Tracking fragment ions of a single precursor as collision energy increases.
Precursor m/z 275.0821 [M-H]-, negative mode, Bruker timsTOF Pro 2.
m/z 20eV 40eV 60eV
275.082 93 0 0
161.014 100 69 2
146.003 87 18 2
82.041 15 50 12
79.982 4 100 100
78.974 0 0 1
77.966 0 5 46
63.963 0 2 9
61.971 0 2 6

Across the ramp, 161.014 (C3H5N4O2S-) is the base peak at the low end and 79.982 (H2NO2S-) at the high end.
1. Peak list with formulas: 161.014 C3H5N4O2S-, 146.003 C3H4N3O2S-, 82.041 C3H4N3-, 79.982 H2NO2S-, 77.966 NO2S-
2. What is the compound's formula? C9H16N4O4S
3. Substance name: (2S,3S)-3-methyl-2-(2-methyl-2H-1,2,3-triazole-4-sulfonamido)pentanoic acid
4. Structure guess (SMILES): CCC(C)C(NS(=O)(=O)c1cnn(C)n1)C(=O)O
